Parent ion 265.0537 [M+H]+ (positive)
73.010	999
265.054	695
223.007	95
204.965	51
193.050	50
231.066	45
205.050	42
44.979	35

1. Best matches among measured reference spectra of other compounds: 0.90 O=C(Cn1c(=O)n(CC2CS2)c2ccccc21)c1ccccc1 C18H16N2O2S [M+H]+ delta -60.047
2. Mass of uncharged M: 264.0456
3. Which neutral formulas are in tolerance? C11H6F2N4O2 (+2.1 ppm), C14H8N4S (-2.1 ppm), C13H12O4S (+3.0 ppm), C15H14Cl2 (-3.2 ppm); 16 CHNOPSFCl formulas within 5 ppm
4. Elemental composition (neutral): C13H12O4S
5. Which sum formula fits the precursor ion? C13H13O4S+
6. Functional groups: phenol, thioether, benzene ring
7. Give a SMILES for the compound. Cc1cc(=O)c2c(O)cc(OCC3CS3)cc2o1
8. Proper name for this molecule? HSP27 inhibitor J2
9. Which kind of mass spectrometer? Orbitrap ID-X
10. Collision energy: NCE 20
